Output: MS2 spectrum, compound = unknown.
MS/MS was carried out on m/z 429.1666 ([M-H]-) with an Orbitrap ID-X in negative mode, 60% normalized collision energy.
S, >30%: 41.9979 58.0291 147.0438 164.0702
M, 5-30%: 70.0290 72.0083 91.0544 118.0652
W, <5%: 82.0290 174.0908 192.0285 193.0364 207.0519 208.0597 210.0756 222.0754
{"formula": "C22H26N2O7", "smiles": "COc1cc(C(=O)NCCC(=O)NC(Cc2ccccc2)C(=O)O)cc(OC)c1OC"}
